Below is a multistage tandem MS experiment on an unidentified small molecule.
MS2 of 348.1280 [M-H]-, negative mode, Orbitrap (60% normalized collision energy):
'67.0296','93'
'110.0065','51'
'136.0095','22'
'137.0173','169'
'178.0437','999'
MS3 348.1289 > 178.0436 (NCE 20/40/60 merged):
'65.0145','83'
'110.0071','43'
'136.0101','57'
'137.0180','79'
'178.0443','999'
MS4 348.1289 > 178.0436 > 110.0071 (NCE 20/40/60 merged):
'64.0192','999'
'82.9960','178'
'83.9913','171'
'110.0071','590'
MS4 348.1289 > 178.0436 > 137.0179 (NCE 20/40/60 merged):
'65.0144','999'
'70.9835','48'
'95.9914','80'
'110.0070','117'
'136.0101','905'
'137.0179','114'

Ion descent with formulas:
C19H18N5S- -(C11H10N2)-> C8H8N3S- -(C2H3N)-> C6H5N2S-
{"formula": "C19H19N5S", "smiles": "Cc1nc(NCc2ccccc2Cn2ccnc2)c2c(C)csc2n1"}
